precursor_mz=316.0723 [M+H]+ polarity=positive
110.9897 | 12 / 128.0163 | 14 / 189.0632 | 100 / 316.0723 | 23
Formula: C13H12F3N3OS
Fragments: 189.0632 C8H8F3N2+; 128.0163 C5H6NOS+; 110.9897 C5H3OS+
Smiles: Cc1cc(C(F)(F)F)nc(CCNC(=O)c2ccsc2)n1
Instrument: Orbitrap ID-X
Collision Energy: NCE 20%
